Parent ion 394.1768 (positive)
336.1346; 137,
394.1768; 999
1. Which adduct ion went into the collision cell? [M+H]+
2. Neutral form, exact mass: 393.1689
3. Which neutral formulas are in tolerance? C12H27ClF3N7S (+1.5 ppm), C22H23N3O4 (+1.7 ppm), C14H28ClN7O2S (-4.7 ppm); 46 CHNOPSFCl formulas within 5 ppm
4. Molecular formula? C22H23N3O4
5. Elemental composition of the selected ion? C22H24N3O4+
6. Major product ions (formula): 336.1346 C19H18N3O3+
7. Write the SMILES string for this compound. C#Cc1cccc(Nc2ncnc3cc(OCCOC)c(OCCOC)cc23)c1
8. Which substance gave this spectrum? Erlotinib
9. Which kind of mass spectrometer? Orbitrap ID-X
10. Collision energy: NCE 20
